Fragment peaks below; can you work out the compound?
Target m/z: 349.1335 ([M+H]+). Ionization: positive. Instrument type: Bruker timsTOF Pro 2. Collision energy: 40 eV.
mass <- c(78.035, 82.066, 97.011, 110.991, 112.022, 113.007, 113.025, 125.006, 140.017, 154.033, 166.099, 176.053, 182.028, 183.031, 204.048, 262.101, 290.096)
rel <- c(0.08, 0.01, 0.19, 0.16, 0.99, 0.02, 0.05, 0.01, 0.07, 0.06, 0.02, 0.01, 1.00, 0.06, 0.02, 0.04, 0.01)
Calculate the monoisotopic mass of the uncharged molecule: 348.1256
Give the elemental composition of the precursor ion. C16H21N4O3S+
For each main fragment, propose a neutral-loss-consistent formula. 182.028 C8H8NO2S+, 112.022 C5H6NS+, 110.991 C5H3OS+, 97.011 C5H5S+, 78.035 C5H4N+
State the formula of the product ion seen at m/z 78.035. C5H4N+
Mass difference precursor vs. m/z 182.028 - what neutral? C8H13N3O
What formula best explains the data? C16H20N4O3S
Sum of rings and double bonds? 9
Groups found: amide; piperidine; thiophene
Tentative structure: CC(=O)NCc1ccc(C(=O)N2CCC(c3nc(C)no3)CC2)s1
